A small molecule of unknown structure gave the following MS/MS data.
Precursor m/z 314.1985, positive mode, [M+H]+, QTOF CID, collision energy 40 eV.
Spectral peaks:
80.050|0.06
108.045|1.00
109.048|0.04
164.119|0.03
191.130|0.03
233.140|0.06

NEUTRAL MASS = 313.1903
PRECURSOR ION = C17H24N5O+
FORMULA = C17H23N5O
RDBE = 9
GROUPS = amide, aniline nitrogen, piperazine, pyrazole
SMILES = Cn1cccc1C(=O)N1CCN(c2cc(C3(C)CC3)n[nH]2)CC1
